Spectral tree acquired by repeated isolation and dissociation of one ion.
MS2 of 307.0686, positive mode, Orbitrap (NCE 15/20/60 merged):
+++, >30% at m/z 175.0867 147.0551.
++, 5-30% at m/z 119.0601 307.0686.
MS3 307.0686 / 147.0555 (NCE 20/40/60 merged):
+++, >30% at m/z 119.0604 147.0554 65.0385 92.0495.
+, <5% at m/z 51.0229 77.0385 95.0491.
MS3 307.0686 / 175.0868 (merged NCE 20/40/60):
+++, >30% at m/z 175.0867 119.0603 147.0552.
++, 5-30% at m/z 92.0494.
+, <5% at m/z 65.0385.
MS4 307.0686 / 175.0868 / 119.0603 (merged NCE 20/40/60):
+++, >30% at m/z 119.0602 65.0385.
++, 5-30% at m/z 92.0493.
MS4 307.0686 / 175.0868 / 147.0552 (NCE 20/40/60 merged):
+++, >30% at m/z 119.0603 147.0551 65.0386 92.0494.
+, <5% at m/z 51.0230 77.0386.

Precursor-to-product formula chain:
C13H15N4OS2+, minus C5H8N2S2 gives C8H7N2O+
C13H15N4OS2+, minus C3H4N2S2 gives C10H11N2O+, minus C3H4O gives C7H7N2+
C13H15N4OS2+, minus C3H4N2S2 gives C10H11N2O+, minus C2H4 gives C8H7N2O+
Question: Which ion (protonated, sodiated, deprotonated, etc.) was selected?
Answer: [M+H]+
Question: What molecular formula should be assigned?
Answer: C13H14N4OS2
Question: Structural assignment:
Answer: Cc1nnc(SCCCn2c(=O)[nH]c3ccccc32)s1
